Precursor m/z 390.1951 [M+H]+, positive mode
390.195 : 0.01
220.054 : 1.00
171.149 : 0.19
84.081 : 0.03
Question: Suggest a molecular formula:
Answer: C19H27N5O2S
Question: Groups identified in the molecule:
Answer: amide, tertiary amine, piperidine, morpholine, pyrazole, thiazole
Question: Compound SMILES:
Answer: Cn1ccc(-c2nc(C)c(CC(=O)N3CCC(N4CCOCC4)CC3)s2)n1
Question: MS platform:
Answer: Orbitrap ID-X
Question: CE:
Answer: NCE 30
